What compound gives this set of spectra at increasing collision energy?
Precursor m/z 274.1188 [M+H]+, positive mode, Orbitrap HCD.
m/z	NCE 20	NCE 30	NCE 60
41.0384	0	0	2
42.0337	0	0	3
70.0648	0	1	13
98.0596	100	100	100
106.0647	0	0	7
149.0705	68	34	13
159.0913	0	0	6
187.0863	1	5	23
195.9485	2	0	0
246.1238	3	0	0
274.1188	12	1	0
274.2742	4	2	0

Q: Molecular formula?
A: C14H15N3O3
Q: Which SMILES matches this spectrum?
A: CN1C(=O)CCC(N2Cc3c(N)cccc3C2=O)C1=O
